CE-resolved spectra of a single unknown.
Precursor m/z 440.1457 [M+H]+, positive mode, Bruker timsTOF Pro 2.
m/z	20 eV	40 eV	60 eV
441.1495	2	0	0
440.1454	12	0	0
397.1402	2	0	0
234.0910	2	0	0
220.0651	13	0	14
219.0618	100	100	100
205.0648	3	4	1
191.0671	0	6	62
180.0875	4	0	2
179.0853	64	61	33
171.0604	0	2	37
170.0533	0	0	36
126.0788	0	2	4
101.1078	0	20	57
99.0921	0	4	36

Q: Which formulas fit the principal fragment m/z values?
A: 219.0618 C13H9F2O+, 191.0671 C12H9F2+, 171.0604 C12H8F+, 101.1078 C5H13N2+, 99.0921 C5H11N2+
Q: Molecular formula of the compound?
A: C20H23F2N3O4S
Q: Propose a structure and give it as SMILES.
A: CS(=O)(=O)N1CCCN(C(=O)NCc2ccc(Oc3ccccc3F)c(F)c2)CC1
